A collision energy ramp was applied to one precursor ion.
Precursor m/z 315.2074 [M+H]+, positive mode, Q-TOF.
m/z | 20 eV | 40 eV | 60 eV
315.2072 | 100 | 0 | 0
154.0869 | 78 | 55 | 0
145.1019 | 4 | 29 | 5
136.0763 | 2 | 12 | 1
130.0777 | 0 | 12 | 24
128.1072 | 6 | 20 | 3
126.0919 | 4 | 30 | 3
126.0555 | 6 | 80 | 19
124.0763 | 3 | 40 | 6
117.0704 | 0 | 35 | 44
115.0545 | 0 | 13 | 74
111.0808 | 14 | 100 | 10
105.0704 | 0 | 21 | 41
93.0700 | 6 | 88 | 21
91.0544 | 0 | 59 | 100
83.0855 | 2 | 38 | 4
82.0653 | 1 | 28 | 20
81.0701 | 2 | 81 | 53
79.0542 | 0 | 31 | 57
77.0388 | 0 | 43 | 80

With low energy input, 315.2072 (C19H27N2O2+) is the prominent product ion; with high energy input, 91.0544 (C7H7+) is.
What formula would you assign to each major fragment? 154.0869 C8H12NO2+; 145.1019 C11H13+; 136.0763 C8H10NO+; 130.0777 C10H10+; 128.1072 C7H14NO+; 126.0919 C7H12NO+; 126.0555 C6H8NO2+; 124.0763 C7H10NO+. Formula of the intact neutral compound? C19H26N2O2. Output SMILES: C1CC2(CCN(C(=O)NCC3(c4ccccc4C)CC3)C2)CO1.
